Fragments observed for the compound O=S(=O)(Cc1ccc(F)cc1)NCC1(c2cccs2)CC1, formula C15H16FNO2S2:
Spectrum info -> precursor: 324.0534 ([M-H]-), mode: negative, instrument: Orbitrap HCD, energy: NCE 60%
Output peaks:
strong (>30%): 150.0375 91.9806 [CH2NO2S-] 64.9697 [HO2S-] 63.9619 [O2S-]
medium (5-30%): 124.0346 [C7H8S-]
weak (<5%): 123.0266
